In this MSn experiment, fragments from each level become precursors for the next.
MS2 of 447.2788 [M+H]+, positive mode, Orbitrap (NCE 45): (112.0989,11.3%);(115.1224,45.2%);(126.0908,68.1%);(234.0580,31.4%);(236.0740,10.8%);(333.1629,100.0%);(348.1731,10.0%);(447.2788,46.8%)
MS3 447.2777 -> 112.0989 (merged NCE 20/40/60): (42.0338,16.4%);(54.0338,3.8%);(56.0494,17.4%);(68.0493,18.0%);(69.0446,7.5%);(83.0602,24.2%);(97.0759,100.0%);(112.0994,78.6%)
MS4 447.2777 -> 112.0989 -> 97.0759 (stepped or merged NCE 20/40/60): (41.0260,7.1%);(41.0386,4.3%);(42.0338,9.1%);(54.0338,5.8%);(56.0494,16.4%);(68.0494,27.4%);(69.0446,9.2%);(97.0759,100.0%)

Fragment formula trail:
C24H39N4O2S+ -(C18H27N2O2S)-> C6H12N2+ -(CH3)-> C5H9N2+
Q: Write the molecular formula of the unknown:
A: C24H38N4O2S
Q: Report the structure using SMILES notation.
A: CCN1CCN(CCNC(=O)C2CCc3sc(C(=O)N4CCC(C)CC4)cc3C2)CC1
